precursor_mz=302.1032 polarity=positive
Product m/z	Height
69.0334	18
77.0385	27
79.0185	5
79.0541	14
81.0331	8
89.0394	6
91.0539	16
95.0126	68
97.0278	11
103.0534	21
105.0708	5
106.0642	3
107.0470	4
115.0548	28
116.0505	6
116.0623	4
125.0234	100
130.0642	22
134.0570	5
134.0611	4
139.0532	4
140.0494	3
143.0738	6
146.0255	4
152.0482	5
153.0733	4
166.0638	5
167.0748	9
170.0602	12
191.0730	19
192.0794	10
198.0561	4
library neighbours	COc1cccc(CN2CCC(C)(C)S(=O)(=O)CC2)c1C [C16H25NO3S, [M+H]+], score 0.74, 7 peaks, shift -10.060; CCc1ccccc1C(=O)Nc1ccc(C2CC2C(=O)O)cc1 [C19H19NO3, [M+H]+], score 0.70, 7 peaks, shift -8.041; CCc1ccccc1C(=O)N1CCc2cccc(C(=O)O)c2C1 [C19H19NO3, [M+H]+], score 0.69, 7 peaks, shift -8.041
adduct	[M+H]+
formula	C16H15NO5
groups	carboxylic acid, amide, alcohol, benzene ring, furan
smiles	O=C(Nc1ccc(C2CC2C(=O)O)cc1)c1coc(CO)c1
instrument	Bruker timsTOF Pro 2
collision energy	60 eV
ccs	179.2
